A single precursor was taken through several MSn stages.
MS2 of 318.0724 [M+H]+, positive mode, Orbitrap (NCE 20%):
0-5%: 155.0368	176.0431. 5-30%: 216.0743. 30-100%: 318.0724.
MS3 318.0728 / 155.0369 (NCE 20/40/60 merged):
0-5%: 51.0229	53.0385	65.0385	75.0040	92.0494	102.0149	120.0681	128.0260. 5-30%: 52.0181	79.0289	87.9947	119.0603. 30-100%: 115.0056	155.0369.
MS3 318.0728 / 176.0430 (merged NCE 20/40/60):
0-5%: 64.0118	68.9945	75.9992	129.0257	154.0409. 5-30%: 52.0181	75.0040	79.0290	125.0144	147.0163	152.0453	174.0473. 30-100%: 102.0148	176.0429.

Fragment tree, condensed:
C12H12ClF3N5+, minus C5H4F3N3 gives C7H8ClN2+
C12H12ClF3N5+, minus C6H7ClN2 gives C6H5F3N3+
Question: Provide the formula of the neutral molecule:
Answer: C12H11ClF3N5
Question: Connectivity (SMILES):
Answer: FC(F)(F)c1cc(N2CC(Cn3cc(Cl)cn3)C2)ncn1
